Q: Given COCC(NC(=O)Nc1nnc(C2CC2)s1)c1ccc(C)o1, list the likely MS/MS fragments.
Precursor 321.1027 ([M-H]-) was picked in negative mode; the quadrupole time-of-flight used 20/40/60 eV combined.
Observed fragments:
m/z 72.987, Int. 7; m/z 140.028, Int. 100 = C5H6N3S-; m/z 289.077, Int. 15 = C13H13N4O2S-; m/z 321.102, Int. 5 = C14H17N4O3S-
